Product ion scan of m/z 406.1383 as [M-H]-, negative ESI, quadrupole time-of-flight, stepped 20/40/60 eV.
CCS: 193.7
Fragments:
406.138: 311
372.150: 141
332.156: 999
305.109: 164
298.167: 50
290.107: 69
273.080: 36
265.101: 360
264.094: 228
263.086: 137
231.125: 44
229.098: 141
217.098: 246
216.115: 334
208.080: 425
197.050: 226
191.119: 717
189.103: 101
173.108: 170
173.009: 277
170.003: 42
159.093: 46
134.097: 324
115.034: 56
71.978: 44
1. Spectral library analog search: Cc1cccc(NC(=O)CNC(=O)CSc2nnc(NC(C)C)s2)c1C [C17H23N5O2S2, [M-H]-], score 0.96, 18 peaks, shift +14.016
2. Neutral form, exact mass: 407.1450
3. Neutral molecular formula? C18H25N5O2S2
4. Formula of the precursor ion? C18H24N5O2S2-
5. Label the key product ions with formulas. 265.101 C13H17N2O2S-; 217.098 C12H13N2O2-; 191.119 C11H15N2O-; 173.108 C11H13N2-; 134.097 C9H12N-
6. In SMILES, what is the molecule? Cc1cc(C)c(NC(=O)CNC(=O)CSc2nnc(NC(C)C)s2)c(C)c1
